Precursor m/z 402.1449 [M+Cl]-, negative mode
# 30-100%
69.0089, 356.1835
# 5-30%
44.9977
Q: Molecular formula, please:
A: C18H21N7O2
Q: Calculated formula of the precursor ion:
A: C18H21ClN7O2-
Q: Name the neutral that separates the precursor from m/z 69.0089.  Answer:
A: C16H20ClN5O
Q: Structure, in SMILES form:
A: c1ncn(-c2cccc(C(=O)NCC3CCCN(Cc4ncon4)C3)c2)n1
Q: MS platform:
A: Orbitrap ID-X
Q: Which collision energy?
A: 20% (normalized)
